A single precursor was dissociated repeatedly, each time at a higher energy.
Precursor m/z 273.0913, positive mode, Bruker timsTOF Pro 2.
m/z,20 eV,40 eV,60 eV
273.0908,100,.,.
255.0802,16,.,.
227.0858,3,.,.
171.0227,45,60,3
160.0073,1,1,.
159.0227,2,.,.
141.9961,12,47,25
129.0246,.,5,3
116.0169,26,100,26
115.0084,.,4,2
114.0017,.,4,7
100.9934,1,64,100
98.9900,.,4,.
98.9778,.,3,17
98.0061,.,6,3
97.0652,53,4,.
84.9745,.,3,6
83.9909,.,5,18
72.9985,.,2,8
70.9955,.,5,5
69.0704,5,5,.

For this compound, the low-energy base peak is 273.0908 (C11H17N2O4S+) and the high-energy base peak is 100.9934 (C3H3NOS+).
What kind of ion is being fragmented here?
[M+H]+
Provide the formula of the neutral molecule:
C11H16N2O4S
Structure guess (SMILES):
CCCC(CNC(=O)c1cc(OC)ns1)C(=O)O
